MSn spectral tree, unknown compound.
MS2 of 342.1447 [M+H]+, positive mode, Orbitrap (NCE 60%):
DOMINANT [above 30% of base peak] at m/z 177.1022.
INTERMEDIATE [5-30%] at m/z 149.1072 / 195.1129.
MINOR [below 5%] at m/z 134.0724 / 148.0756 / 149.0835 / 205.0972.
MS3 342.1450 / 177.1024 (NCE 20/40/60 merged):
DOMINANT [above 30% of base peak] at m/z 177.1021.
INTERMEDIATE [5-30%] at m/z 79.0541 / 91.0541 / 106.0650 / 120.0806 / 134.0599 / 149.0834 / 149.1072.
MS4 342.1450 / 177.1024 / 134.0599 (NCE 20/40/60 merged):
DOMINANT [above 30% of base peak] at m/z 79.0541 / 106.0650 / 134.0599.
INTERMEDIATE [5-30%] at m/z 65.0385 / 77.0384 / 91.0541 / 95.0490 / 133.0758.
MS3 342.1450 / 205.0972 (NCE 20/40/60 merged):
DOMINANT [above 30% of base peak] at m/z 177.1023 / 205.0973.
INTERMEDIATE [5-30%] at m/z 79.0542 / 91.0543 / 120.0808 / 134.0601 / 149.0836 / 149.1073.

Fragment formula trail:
C18H20N3O4+, minus C8H7NO3 gives C10H13N2O+, minus C2H5N gives C8H8NO+
C18H20N3O4+, minus C7H7NO2 gives C11H13N2O2+
FORMULA: C18H19N3O4
SMILES: CC1CCc2nn(CC(=O)Nc3ccc4c(c3)OCO4)c(=O)cc2C1
